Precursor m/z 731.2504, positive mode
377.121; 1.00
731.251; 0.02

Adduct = [2M+Na]+
Formula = C16H17F3N4O2
Instrument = Bruker timsTOF Pro 2
Collision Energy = 20 eV
Ccs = 250.6
